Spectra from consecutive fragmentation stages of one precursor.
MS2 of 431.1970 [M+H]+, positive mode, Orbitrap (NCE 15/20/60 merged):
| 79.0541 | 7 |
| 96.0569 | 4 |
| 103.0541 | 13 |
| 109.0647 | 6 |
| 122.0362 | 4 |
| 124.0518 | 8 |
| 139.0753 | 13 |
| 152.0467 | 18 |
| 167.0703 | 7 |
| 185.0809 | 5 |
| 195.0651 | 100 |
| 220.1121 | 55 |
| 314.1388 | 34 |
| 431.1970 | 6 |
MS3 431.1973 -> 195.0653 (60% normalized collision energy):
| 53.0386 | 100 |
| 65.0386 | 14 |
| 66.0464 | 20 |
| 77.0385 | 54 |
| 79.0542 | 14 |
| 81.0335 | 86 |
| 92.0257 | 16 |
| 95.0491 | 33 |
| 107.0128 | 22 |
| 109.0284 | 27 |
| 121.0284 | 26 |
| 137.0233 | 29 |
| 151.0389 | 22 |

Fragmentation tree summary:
C26H27N2O4+ -(C16H16N2)-> C10H11O4+
1. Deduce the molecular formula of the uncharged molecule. C26H26N2O4
2. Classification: Organoheterocyclic compounds > Indoles and derivatives
3. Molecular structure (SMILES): COc1cc(C(=O)NCC(c2ccccc2)c2c[nH]c3ccccc23)cc(OC)c1OC
